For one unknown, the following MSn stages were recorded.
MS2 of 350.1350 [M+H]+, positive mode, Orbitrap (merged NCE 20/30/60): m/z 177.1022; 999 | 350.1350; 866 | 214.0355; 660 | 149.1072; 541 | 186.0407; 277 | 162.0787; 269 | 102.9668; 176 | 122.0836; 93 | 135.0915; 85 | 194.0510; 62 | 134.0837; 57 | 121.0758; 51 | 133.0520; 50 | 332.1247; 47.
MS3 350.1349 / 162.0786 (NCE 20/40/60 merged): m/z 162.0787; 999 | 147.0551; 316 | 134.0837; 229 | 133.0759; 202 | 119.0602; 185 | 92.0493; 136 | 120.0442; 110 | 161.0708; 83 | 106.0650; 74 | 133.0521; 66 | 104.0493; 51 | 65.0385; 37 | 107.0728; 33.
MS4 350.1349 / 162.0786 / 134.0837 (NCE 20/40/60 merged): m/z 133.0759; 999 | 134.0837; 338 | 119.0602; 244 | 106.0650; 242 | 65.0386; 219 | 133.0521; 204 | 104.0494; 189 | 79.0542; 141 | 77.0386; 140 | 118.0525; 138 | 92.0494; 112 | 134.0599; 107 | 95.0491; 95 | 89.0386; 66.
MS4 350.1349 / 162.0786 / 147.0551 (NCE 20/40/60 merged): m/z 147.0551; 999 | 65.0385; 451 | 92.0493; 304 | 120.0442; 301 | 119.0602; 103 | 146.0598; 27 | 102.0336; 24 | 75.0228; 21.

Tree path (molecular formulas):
C17H24N3OS2+, minus C8H14NS2 gives C9H10N2O+, minus CO gives C8H10N2+
C17H24N3OS2+, minus C8H14NS2 gives C9H10N2O+, minus CH3 gives C8H7N2O+
Question: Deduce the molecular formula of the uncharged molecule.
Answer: C17H23N3OS2
Question: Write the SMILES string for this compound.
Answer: CN(C)c1ccc(NC(=O)CSc2nc(C(C)(C)C)cs2)cc1
